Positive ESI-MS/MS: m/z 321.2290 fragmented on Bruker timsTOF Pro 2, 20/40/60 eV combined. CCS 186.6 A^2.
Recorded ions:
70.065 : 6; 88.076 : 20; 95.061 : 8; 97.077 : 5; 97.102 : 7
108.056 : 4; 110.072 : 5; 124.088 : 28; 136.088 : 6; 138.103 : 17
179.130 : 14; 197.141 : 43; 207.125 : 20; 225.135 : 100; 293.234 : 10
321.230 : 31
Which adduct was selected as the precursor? [M+H]+
Determine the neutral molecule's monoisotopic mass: 320.2212
Formula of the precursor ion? C17H29N4O2+
Peak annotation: 225.135 C10H17N4O2+, 207.125 C10H15N4O+, 197.141 C9H17N4O+, 124.088 C6H10N3+, 88.076 C4H10NO+
Peak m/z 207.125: C10H15N4O+
Which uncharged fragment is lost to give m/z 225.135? C7H12
Composition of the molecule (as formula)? C17H28N4O2
What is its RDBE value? 6
Which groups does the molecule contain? lactam, tertiary amine, piperazine, pyrazole
Write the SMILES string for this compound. Cn1cc(N2CCN(CCOC3CCCCCC3)CC2=O)cn1
